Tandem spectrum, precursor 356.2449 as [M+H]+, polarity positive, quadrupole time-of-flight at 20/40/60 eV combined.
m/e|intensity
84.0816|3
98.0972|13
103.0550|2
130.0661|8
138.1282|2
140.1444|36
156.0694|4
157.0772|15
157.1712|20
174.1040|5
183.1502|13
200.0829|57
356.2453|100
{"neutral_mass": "355.2372", "fragments": "200.0829 C11H10N3O+, 157.1712 C9H21N2+, 140.1444 C9H18N+", "diagnostic_ions": "84.0816 = tetrahydropyridinium (piperidine type)", "formula": "C20H29N5O", "rdbe": "9", "groups": "tertiary amine, urea, benzene ring, piperidine, imidazole", "smiles": "CCCCN1CCC(NC(=O)NCc2ccccc2-n2ccnc2)CC1"}
